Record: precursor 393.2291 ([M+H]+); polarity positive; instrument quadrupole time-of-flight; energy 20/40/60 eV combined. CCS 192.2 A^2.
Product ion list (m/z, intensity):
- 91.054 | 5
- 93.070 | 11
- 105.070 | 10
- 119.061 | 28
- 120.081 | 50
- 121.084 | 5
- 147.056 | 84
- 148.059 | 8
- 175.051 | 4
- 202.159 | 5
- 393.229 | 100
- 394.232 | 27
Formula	C23H28N4O2
Smiles	CC1CCCN(Cc2ccccc2CNC(=O)Cn2c(=O)[nH]c3ccccc32)C1
